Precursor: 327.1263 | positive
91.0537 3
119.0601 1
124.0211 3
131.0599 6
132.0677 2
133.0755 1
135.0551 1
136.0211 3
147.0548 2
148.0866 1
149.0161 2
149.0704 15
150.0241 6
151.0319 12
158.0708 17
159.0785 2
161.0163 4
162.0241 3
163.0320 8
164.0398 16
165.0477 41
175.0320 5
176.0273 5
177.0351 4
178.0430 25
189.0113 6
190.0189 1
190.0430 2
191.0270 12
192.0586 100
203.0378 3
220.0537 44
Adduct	[M+H]+
Formula	C17H18N4OS
Fragments	220.0537 C10H10N3OS+; 192.0586 C9H10N3S+; 191.0270 C9H7N2OS+; 189.0113 C9H5N2OS+; 178.0430 C8H8N3S+; 163.0320 C8H7N2S+; 151.0319 C7H7N2S+; 150.0241 C7H6N2S+
Smiles	CN(C)c1ccnc2sc(C(=O)NCc3ccccc3)c(N)c12
Instrument	Orbitrap ID-X
Collision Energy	60% (normalized)
